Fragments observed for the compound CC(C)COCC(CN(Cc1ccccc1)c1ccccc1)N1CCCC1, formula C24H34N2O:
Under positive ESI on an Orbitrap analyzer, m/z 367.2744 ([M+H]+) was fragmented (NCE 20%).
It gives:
(84.0806 19) "C5H10N+"
(184.1694 100) "C11H22NO+"
(196.1119 6) "C14H14N+"
(296.2007 4) "C20H26NO+"
(367.2738 16) "C24H35N2O+"
